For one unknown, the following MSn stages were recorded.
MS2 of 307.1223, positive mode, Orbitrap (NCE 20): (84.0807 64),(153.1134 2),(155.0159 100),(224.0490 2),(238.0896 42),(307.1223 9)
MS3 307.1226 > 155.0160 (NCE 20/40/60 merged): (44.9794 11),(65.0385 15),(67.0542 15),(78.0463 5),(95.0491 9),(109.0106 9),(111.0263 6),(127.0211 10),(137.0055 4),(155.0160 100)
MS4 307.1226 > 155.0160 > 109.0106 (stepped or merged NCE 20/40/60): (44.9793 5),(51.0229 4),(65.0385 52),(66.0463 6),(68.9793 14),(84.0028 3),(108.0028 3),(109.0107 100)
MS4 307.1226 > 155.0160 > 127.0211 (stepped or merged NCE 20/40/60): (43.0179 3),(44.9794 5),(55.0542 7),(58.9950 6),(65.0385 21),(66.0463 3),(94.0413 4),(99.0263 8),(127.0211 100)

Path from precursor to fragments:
C14H19N4O2S+ -(C7H12N4)-> C7H7O2S+ -(CH2O2)-> C6H5S+
C14H19N4O2S+ -(C7H12N4)-> C7H7O2S+ -(CO)-> C6H7OS+
{"adduct": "[M+H]+", "formula": "C14H18N4O2S", "smiles": "Cc1sc(C(=O)O)cc1CN1CCCC(n2cncn2)C1"}
